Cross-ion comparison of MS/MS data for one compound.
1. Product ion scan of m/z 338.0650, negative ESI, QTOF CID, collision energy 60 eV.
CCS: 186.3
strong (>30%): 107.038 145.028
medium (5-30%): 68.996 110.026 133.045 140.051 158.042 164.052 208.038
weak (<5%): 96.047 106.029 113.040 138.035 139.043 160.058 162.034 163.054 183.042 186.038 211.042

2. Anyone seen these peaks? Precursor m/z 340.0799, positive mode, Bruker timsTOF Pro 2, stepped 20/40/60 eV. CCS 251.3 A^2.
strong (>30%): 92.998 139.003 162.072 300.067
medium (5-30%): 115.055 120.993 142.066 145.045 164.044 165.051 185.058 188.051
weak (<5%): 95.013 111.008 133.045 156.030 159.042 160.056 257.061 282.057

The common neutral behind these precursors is 339.0723 from 338.0650 as [M-H]-, 339.0726 from 340.0799 as [M+H]+.
- What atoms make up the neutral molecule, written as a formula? C16H12F3NO4
- Formula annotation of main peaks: from the [M-H]- precursor, 208.038 C11H5F3N-, 145.028 C7H4F3-, 140.051 C10H6N-, 133.045 C9H6F-, 107.038 C6H5NO-
- Predicted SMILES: O=C(O)c1coc(C(=O)NC2CC2c2ccccc2C(F)(F)F)c1
